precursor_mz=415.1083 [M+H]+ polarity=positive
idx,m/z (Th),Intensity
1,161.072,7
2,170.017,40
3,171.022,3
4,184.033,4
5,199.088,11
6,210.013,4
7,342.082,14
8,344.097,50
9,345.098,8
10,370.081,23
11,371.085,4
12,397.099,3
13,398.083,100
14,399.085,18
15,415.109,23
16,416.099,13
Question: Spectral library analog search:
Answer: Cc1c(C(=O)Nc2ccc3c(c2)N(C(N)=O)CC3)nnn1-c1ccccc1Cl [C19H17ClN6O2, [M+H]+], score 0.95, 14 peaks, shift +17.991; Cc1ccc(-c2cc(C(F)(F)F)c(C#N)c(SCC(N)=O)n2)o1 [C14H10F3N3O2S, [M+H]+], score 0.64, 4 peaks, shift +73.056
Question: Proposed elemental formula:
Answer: C19H16ClFN6O2
Question: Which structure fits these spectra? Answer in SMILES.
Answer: Cc1c(C(=O)Nc2ccc3c(c2)N(C(N)=O)CC3)nnn1-c1ccc(Cl)cc1F
Question: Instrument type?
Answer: Bruker timsTOF Pro 2
Question: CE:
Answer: 20 eV
Question: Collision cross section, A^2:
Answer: 193.7
